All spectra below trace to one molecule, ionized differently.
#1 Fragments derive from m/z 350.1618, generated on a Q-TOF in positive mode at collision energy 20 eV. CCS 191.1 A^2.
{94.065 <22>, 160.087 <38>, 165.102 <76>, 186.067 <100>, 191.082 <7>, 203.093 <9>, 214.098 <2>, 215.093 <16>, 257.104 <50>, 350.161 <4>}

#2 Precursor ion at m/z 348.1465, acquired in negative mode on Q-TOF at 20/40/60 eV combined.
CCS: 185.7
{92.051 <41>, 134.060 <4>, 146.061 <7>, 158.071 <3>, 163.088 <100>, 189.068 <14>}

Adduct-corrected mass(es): 349.1545 from 350.1618 as [M+H]+, 349.1538 from 348.1465 as [M-H]-.
Q: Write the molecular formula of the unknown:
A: C19H19N5O2
Q: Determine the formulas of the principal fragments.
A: from the [M-H]- precursor, 189.068 C10H9N2O2-, 163.088 C9H11N2O-, 146.061 C9H8NO-, 134.060 C8H8NO-, 92.051 C6H6N-
Q: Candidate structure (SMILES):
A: O=C(CCNC(=O)Nc1ccn(-c2ccccc2)n1)Nc1ccccc1
